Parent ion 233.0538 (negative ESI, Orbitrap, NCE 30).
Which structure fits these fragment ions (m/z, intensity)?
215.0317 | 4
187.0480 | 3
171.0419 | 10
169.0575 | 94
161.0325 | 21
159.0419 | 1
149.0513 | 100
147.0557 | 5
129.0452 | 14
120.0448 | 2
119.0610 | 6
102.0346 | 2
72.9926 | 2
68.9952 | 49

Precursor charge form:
[M-H]-
State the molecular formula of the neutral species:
C9H9F3N2O2
Structure, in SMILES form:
C1CCc2c(C(F)(F)F)nn(CC(=O)O)c21
